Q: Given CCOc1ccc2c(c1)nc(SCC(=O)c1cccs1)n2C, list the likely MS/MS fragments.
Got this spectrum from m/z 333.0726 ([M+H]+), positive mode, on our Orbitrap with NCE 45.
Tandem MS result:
97.011=0.05(C5H5S+) 179.028=0.23(C8H7N2OS+) 180.035=0.44(C8H8N2OS+) 207.059=0.12(C10H11N2OS+) 208.067=1.00(C10H12N2OS+) 221.074=0.02(C11H13N2OS+) 249.070=0.03(C12H13N2O2S+) 333.074=0.06(C16H17N2O2S2+)
